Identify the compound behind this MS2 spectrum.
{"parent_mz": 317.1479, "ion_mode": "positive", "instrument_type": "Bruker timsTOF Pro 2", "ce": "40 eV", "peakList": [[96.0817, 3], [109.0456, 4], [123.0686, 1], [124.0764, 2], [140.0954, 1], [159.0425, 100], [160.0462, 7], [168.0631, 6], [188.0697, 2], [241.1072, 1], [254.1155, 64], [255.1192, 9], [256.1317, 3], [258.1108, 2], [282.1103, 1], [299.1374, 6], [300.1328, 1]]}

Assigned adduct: [M+H]+. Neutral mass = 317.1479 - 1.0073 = 316.1406 Da.
Accurate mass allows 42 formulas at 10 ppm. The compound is C15H19F3N2O2 (+2.4 ppm, 6 rings plus double bonds).
Product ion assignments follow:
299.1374 C15H18F3N2O+, loss of water (H2O)
254.1155 C14H15F3N+, loss of CH5NO2
159.0425 C8H6F3+, loss of C7H14N2O2
Formula C15H19F3N2O2 - structure NC(=O)CC1(O)CCCN(Cc2ccccc2C(F)(F)F)C1.
